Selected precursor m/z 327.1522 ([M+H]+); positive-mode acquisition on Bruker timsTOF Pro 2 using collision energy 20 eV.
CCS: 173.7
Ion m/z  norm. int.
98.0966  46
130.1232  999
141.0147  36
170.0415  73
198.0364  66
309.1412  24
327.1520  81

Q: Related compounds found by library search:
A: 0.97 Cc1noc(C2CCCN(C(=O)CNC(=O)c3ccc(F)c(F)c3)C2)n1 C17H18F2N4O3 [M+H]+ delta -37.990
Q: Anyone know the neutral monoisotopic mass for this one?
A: 326.1442
Q: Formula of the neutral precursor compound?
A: C16H20F2N2O3
Q: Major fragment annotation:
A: 198.0364 C9H6F2NO2+, 170.0415 C8H6F2NO+, 141.0147 C7H3F2O+, 130.1232 C7H16NO+, 98.0966 C6H12N+
Q: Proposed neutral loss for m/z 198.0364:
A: C7H15NO
Q: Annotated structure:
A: COCC1CCCN(C(=O)CNC(=O)c2cc(F)cc(F)c2)C1
